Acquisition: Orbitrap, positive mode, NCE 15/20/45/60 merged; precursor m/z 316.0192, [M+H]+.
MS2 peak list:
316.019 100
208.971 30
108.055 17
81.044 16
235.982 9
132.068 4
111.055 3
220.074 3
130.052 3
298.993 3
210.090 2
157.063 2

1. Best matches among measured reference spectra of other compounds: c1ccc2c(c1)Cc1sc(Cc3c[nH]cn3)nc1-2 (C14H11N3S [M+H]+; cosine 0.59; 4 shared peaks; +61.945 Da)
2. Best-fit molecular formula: C13H10BrN5
3. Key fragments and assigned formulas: 208.971 C8H6BrN2+; 108.055 C5H6N3+; 81.044 C4H5N2+
4. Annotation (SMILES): Brc1ccc2ncnc(NCc3ncccn3)c2c1
